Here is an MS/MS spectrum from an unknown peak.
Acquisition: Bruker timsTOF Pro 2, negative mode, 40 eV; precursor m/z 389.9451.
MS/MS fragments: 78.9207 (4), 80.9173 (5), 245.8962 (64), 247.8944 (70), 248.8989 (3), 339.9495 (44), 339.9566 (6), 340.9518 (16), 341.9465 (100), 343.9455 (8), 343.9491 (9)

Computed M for [M-H]-: 389.9451 + 1.0073 = 390.9524
The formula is C13H9BrClF2N3O2 (-2.8 ppm, RDBE 9).
Can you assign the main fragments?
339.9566 C12H5BrF2N3O2-, loss of CH3Cl
339.9495 C12H8BrClN3O2-, loss of CF2
245.8962 C7H2BrClNO2-, loss of C6H6F2N2
78.9207 Br-, loss of C13H8ClF2N3O2; bromide
Substructure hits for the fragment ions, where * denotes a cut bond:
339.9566 *c1cc(Br)c(OC(F)F)c(NC(=O)c2cnc(*)cn2)c1
339.9495 *Oc1c(Br)cc(Cl)cc1NC(=O)c1cnc(C)cn1
245.8962 *Oc1c(Br)cc(Cl)cc1NC(*)=O
The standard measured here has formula C13H9BrClF2N3O2 and structure c1nc(C)cnc1C(=O)Nc1cc(Cl)cc(Br)c1OC(F)F.
